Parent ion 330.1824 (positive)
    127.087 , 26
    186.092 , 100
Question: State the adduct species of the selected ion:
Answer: [M+H]+
Question: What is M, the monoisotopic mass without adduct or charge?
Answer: 329.1739
Question: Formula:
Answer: C18H23N3O3
Question: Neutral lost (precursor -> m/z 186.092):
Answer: C6H12N2O2
Question: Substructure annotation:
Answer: ester; urea; benzene ring; indole; pyrrolidine
Question: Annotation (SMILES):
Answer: CCCn1c(C(=O)OCC2CCCN2C(N)=O)cc2ccccc21
Question: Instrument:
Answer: Bruker timsTOF Pro 2
Question: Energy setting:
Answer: 20 eV
Question: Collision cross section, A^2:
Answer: 183.8
